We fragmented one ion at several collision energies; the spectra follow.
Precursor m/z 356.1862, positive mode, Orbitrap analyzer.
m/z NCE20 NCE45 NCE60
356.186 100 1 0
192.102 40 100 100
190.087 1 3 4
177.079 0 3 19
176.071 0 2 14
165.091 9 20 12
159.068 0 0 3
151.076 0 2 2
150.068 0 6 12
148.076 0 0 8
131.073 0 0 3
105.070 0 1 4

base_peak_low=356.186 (C21H26NO4+); base_peak_high=192.102 (C11H14NO2+)
ADDUCT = [M+H]+
FRAGMENTS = 192.102 C11H14NO2+, 177.079 C10H11NO2+, 176.071 C10H10NO2+, 165.091 C10H13O2+, 150.068 C9H10O2+
FORMULA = C21H25NO4
CLASS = Alkaloids and derivatives / Protoberberine alkaloids and derivatives
SMILES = COc1cc2c(cc1OC)C1Cc3ccc(OC)c(OC)c3CN1CC2
NAME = Rotundine
